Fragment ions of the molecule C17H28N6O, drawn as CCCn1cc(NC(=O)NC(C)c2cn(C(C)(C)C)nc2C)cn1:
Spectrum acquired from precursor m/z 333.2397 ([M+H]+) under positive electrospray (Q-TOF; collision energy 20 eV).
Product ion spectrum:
Major [> 30 %]: m/z 277.178 [C13H21N6O+] / 195.125 [C9H15N4O+]
Moderate [5–30 %]: m/z 109.077 [C6H9N2+] / 152.083 [C7H10N3O+] / 169.109 [C7H13N4O+] / 333.241 [C17H29N6O+]
